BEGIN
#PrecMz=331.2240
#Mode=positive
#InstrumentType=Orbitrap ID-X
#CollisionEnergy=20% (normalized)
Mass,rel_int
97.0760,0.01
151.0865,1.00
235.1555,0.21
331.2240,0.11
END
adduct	[M+H]+
candidate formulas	C17H26N6O (-0.3 ppm), C19H29F3O (-1.0 ppm), C22H28F2 (+2.5 ppm), C12H26F4N6 (+3.7 ppm), C14H27FN6O2 (-3.7 ppm); 9 CHNOPSFCl formulas within 5 ppm
formula	C17H26N6O
precursor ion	C17H27N6O+
smiles	n1ncn(CC)c1C1CCN(C(=O)CCn2nc(C)cc2C)CC1
name	3-(3,5-DIMETHYL-1H-PYRAZOL-1-YL)-1-[4-(4-ETHYL-4H-1,2,4-TRIAZOL-3-YL)PIPERIDIN-1-YL]PROPAN-1-ONE
